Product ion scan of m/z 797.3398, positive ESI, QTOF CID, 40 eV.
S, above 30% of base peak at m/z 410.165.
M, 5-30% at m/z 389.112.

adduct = [2M+Na]+
formula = C21H23F2N3O2
